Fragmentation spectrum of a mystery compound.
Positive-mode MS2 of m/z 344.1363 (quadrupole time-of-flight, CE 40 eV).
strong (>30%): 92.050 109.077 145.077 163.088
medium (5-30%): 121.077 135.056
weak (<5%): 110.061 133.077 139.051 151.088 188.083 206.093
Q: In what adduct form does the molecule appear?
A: [M+H]+
Q: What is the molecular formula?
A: C16H17N5O4
Q: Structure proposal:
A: Cc1cccc(NC(=O)CCNC(=O)Nc2cccc([N+](=O)[O-])c2)n1
